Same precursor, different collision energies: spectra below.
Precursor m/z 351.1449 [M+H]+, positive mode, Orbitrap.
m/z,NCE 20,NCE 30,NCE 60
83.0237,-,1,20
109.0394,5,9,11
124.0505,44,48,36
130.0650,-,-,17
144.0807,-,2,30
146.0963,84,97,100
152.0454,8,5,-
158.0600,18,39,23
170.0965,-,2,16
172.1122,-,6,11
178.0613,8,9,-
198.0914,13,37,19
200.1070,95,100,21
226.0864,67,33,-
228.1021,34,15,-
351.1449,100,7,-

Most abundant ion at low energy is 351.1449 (C19H19N4O3+); at high energy it is 146.0963 (C10H12N+).
{"fragments": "200.1070 C13H14NO+, 198.0914 C13H12NO+, 172.1122 C12H14N+, 170.0965 C12H12N+, 158.0600 C10H8NO+, 146.0963 C10H12N+, 144.0807 C10H10N+, 130.0650 C9H8N+", "formula": "C19H18N4O3", "smiles": "Cc1nc(-c2noc(C3CC(=O)N(c4ccc5c(c4)CCC5)C3)n2)co1"}
